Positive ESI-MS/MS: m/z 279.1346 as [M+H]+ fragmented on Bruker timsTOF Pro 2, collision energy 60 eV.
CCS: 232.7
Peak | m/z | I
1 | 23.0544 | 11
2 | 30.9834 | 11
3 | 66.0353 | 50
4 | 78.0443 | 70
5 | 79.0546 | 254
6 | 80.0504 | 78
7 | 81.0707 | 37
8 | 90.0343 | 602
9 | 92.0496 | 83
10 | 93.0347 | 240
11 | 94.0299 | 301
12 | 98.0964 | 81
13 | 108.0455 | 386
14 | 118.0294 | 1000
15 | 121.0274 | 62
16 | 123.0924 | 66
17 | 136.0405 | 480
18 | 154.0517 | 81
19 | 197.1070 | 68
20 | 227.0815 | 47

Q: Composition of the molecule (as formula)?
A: C14H18N2O4
Q: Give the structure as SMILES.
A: Cc1nc(C(=O)NC2CCOC2(C)C)ccc1C(=O)O
